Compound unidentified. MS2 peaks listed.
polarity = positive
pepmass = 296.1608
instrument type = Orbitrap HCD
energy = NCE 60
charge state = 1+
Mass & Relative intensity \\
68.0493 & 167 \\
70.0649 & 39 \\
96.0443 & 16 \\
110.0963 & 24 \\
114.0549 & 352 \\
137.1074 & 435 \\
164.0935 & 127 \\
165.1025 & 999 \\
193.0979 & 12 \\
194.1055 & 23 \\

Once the [M+H]+ adduct is accounted for, M = 296.1608 - 1.0073 = 295.1535 Da.
Considering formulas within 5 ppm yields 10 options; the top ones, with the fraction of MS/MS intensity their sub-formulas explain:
C14H21N3O4 +1.1 ppm, 94%
C15H17N7 -3.5 ppm, 36%
C8H22N7O3P +4.6 ppm, 94%
Fragment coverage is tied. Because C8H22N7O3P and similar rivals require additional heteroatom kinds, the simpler C14H21N3O4 is chosen (+1.1 ppm; RDBE 6).
Product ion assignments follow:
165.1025 C9H13N2O+, loss of C5H9NO3
137.1074 C8H13N2+, loss of C6H9NO4
114.0549 C5H8NO2+, loss of C9H14N2O2
70.0649 C4H8N+, loss of C10H14N2O4; pyrrolinium (proline/pyrrolidine immonium)
68.0493 C4H6N+, loss of C10H16N2O4
Chemical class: Carboxylic acids and derivatives / Amino acids, peptides, and analogues
Our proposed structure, CC(CC12CCCN1C(=O)C1CCCN1C2=O)OC(N)=O, matches the formula C14H21N3O4.
